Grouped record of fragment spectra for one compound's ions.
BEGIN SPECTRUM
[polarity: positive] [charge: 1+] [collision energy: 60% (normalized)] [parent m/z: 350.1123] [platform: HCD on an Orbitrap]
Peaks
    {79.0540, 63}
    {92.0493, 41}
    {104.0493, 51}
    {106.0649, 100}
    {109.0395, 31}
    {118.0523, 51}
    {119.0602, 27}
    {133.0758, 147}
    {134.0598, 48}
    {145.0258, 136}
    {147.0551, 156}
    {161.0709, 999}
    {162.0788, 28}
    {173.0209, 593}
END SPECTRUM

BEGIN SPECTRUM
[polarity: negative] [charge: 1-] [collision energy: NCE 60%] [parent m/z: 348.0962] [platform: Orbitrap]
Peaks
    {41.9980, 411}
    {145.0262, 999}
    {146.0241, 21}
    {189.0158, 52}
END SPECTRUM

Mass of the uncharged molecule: 349.1050 from 350.1123 as [M+H]+, 349.1035 from 348.0962 as [M-H]-.
1. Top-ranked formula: C17H14F3N3O2
2. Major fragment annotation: from the [M-H]- precursor, 41.9980 CNO-
3. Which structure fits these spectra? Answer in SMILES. Cn1nccc1-c1ccc(CNC(=O)c2ccccc2C(F)(F)F)o1
